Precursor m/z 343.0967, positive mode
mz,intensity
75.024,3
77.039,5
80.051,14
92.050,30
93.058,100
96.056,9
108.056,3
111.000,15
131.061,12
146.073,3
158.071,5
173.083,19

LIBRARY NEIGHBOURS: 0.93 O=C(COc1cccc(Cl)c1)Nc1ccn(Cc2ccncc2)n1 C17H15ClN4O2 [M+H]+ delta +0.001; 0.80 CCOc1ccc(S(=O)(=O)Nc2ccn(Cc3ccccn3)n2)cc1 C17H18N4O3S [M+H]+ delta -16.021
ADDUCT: [M+H]+
CANDIDATE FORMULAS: C15H11F5N4 (-2.8 ppm), C17H15ClN4O2 (+3.1 ppm), C9H16ClF5N4O2 (+3.6 ppm), C11H22N2O6S2 (-7.3 ppm), C14H16ClF5N2 (-8.2 ppm); 100 CHNOPSFCl formulas within 10 ppm
FORMULA: C17H15ClN4O2
FRAGMENTS: 173.083 C9H9N4+, 111.000 C6H4Cl+, 93.058 C6H7N+, 92.050 C6H6N+, 80.051 C5H6N+
GROUPS: amide; benzene ring; pyridine; pyrazole; aryl chloride
SMILES: O=C(COc1ccc(Cl)cc1)Nc1ccn(Cc2ccncc2)n1
INSTRUMENT: Bruker timsTOF Pro 2
COLLISION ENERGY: 60 eV
CCS: 173.5
